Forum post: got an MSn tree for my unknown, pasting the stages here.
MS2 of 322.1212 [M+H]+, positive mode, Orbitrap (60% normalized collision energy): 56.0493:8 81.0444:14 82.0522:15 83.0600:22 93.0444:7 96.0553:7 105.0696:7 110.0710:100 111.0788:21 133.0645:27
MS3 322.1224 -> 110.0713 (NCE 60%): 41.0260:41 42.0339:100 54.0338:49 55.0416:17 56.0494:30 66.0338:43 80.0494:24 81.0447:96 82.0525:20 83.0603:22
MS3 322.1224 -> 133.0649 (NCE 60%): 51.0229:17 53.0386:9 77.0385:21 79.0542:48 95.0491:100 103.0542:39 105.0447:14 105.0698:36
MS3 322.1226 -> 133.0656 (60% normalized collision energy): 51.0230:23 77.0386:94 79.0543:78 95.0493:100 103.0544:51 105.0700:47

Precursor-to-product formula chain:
C15H20N3O3S+ -(C10H12O3S)-> C5H8N3+
C15H20N3O3S+ -(C6H11N3O2S)-> C9H9O+
C15H20N3O3S+ -(C6H11N3O2S)-> C9H9O+
{"formula": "C15H19N3O3S", "smiles": "c1cc2c(cc1S(=O)(=O)N(C)c1ccn(C)n1)CC(C)(C)O2"}
